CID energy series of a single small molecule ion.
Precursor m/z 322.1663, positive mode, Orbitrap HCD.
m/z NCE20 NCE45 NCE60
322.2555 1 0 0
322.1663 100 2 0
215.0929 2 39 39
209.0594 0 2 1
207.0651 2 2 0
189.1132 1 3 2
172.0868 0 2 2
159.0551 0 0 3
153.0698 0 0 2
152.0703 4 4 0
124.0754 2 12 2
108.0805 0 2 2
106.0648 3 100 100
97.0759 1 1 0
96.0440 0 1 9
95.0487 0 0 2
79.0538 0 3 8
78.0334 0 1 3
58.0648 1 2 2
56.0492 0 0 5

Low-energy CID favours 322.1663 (C18H20N5O+), whereas high-energy CID favours 106.0648 (C7H8N+).
Q: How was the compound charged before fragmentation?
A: [M+H]+
Q: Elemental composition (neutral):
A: C18H19N5O
Q: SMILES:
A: CCc1cccnc1C(=O)Nc1cccc(-c2nnc(C)n2C)c1
